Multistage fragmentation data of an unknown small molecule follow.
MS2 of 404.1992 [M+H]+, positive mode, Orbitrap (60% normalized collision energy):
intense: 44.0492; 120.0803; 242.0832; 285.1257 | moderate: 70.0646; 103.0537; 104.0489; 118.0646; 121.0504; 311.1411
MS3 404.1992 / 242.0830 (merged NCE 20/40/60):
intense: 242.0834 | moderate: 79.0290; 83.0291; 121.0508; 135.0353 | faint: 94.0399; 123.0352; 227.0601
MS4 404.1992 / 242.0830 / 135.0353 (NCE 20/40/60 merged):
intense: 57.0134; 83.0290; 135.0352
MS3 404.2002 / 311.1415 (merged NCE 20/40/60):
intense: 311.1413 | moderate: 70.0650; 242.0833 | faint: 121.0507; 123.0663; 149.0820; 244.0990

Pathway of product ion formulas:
C22H23FN7+, minus C10H14N2 gives C12H9FN5+
C22H23FN7+, minus C6H7N gives C16H16FN6+
- Empirical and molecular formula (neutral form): C22H22FN7
- SMILES: Cn1ncc2c(N3CCN(c4ccccc4)CC3)nc(Nc3cccc(F)c3)nc21
